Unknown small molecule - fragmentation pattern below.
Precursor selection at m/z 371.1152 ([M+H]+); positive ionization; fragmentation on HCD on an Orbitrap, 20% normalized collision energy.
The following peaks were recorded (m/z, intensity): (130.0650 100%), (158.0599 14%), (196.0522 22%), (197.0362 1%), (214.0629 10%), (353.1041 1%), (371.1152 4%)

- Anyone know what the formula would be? C20H19ClN2O3
- Inferred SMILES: O=C(O)CC(CNC(=O)Cc1c[nH]c2ccccc12)c1ccc(Cl)cc1
